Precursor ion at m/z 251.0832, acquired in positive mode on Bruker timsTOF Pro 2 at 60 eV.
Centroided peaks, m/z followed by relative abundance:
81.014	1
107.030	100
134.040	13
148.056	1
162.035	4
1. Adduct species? [M+H]+
2. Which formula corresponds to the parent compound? C12H11FN2O3
3. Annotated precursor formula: C12H12FN2O3+
4. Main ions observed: 162.035 C9H5FNO+, 134.040 C8H5FN+
5. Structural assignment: O=C(O)CCNC(=O)c1cc2c(F)cccc2[nH]1
